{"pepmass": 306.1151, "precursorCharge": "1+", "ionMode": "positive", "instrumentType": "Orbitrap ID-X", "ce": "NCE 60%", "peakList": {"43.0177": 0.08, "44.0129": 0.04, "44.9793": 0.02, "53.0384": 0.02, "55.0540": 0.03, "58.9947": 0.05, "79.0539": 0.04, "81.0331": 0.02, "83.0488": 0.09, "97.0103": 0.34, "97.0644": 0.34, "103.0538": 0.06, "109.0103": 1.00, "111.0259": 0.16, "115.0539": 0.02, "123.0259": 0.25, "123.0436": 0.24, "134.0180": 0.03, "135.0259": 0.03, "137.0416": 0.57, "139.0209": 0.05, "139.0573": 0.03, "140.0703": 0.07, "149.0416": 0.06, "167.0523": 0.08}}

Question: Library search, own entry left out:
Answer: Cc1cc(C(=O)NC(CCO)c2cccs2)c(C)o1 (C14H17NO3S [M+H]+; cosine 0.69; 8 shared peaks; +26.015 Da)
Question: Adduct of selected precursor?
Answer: [M+H]+
Question: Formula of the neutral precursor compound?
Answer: C16H19NO3S
Question: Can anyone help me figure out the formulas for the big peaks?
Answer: 137.0416 C8H9S+, 123.0436 C7H7O2+, 123.0259 C7H7S+, 111.0259 C6H7S+, 109.0103 C6H5S+, 97.0644 C6H9O+, 97.0103 C5H5S+, 83.0488 C5H7O+
Question: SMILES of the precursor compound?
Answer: Cc1cc(C(=O)NC2(c3cccs3)CCOCC2)c(C)o1
